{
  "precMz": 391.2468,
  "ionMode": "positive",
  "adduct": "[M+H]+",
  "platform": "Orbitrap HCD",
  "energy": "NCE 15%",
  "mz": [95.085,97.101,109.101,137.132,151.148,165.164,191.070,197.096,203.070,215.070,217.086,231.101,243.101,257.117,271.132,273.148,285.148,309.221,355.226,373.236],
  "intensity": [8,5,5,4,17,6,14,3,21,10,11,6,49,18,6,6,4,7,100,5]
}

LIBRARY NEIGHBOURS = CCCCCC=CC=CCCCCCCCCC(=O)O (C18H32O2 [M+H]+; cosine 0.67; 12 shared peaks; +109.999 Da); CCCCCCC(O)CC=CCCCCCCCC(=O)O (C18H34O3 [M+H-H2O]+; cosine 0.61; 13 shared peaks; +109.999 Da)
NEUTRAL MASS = 390.2406
FORMULA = C23H34O5
NEUTRAL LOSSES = H4O2 (two waters) to 355.226
SMILES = CCCCCC(O)CCC1C(O)CC2Cc3c(cccc3OCC(=O)O)CC21
NAME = Treprostinil
